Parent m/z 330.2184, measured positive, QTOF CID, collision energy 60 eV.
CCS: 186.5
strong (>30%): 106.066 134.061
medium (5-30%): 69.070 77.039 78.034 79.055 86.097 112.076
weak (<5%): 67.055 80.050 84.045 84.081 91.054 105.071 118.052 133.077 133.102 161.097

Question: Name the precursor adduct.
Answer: [M+H]+
Question: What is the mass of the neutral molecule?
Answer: 329.2103
Question: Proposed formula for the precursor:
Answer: C19H28N3O2+
Question: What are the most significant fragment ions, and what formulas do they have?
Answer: 134.061 C8H8NO+, 112.076 C6H10NO+, 106.066 C7H8N+, 86.097 C5H12N+, 78.034 C5H4N+
Question: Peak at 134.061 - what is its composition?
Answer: C8H8NO+
Question: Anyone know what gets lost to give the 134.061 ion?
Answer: C11H20N2O
Question: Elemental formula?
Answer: C19H27N3O2
Question: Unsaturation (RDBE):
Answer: 8
Question: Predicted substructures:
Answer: amide, pyridine, piperidine
Question: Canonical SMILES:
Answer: CC(C(=O)NC1CCC(C(=O)N2CCCCC2)C1)c1cccnc1
Question: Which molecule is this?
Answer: N-[(1S,3R)-3-(piperidine-1-carbonyl)cyclopentyl]-2-(pyridin-3-yl)propanamide
